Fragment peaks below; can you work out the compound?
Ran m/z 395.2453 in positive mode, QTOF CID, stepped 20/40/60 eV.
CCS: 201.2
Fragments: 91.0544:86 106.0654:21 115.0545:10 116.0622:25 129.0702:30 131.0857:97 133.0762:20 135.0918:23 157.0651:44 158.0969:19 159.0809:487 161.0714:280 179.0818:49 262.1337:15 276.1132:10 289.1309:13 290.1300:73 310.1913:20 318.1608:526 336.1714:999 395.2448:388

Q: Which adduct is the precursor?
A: [M+H]+
Q: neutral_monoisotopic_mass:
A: 394.2369
Q: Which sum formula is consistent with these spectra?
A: C23H30N4O2
Q: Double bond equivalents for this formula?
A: 11
Q: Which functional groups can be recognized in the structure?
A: amide, benzene ring, pyrazole
Q: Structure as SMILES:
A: CC(C)NC(=O)c1cnn2c1CC(CNC(=O)c1ccc3c(c1)CCCC3)CC2
